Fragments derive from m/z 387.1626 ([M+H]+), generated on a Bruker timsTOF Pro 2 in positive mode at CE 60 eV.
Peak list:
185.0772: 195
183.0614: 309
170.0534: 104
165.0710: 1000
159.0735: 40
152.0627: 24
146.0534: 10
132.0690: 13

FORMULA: C23H19FN4O
NAME: N-[(4-fluorophenyl)(phenyl)methyl]-4-(1-methyl-1H-1,2,4-triazol-3-yl)benzamide
SMILES: Cn1cnc(-c2ccc(C(=O)NC(c3ccccc3)c3ccc(F)cc3)cc2)n1
